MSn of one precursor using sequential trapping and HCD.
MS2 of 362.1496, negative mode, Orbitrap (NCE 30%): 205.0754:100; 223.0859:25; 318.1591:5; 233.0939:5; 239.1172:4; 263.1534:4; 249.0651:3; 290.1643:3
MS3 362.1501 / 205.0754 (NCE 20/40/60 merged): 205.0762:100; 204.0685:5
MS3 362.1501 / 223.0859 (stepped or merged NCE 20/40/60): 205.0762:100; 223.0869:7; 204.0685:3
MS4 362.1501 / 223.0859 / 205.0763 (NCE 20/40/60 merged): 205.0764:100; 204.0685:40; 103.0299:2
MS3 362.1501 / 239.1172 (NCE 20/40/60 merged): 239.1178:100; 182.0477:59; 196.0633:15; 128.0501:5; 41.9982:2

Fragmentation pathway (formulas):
C21H20N3O3-, minus C7H9NO2 gives C14H11N2O-, minus H2O gives C14H9N2-
C21H20N3O3-, minus C6H5NO2 gives C15H15N2O-
adduct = [M-H]-
formula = C21H21N3O3
smiles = CC(C)CC(NC(=O)c1cc(-c2ccccn2)nc2ccccc12)C(=O)O
